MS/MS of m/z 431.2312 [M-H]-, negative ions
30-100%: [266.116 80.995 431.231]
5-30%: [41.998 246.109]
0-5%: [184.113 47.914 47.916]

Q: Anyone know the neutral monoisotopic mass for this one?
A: 432.2400
Q: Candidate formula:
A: C22H32F4N2O2
Q: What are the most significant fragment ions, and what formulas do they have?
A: 41.998 CNO-
Q: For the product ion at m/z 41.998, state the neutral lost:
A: C21H31F4NO
Q: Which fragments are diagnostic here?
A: 41.998 = cyanate
Q: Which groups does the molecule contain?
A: amide
Q: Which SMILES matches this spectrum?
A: CC(NC(=O)C(F)(F)C(F)(F)C(=O)NC(C)C1CC2CCC1C2)C1CC2CCC1C2
Q: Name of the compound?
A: N,N'-bis[1-(bicyclo[2.2.1]hept-2-yl)ethyl]-2,2,3,3-tetrafluorobutanediamide
Q: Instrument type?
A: Orbitrap ID-X
Q: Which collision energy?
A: merged NCE 20/30/60
